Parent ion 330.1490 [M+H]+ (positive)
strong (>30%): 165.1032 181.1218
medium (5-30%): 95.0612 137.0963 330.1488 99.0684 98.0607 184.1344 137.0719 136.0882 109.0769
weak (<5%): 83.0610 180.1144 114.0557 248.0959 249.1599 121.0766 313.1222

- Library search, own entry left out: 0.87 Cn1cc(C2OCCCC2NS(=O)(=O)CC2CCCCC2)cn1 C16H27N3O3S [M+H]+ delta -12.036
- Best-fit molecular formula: C14H23N3O4S
- Main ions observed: 165.1032 C9H13N2O+, 137.0719 C7H9N2O+, 136.0882 C7H10N3+, 109.0769 C6H9N2+, 99.0684 C5H9NO+, 98.0607 C5H8NO+, 95.0612 C5H7N2+, 83.0610 C4H7N2+
- What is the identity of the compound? N-[(2R,3S)-2-(1-methyl-1H-pyrazol-4-yl)oxan-3-yl]-1-(oxolan-2-yl)methanesulfonamide
- Proposed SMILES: Cn1cc(C2OCCCC2NS(=O)(=O)CC2CCCO2)cn1
- Instrument: Bruker timsTOF Pro 2
- CE: 20/40/60 eV combined
- Collision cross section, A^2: 173.7
